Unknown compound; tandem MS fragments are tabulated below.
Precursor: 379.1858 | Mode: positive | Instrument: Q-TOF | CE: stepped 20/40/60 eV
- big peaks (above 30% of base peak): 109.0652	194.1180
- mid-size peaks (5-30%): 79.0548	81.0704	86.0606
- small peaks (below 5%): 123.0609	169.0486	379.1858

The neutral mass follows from [M+H]+ as 379.1858 - 1.0073 = 378.1785 Da.
Elemental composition C20H27FN2O2S (+2.1 ppm, RDBE 8), picked from 83 formulas within 10 ppm.
Can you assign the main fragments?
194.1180 C11H16NO2+, loss of C9H12FNS
123.0609 C8H8F+, loss of C12H20N2O2S
109.0652 C7H9O+, loss of C13H19FN2OS
86.0606 C4H8NO+, loss of C16H20FNOS
81.0704 C6H9+, loss of C14H19FN2O2S
79.0548 C6H7+, loss of C14H21FN2O2S
Parts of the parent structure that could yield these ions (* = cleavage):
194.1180 *C(=O)C1CCCCC1N1CCCC1=O
123.0609 *Cc1ccc(F)cc1C*
109.0652 *C(=O)C1CCCCC1*
86.0606 *N1CCCC1=O
So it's CSCc1cc(F)ccc1CNC(=O)C1CCCCC1N1CCCC1=O, which fits C20H27FN2O2S.
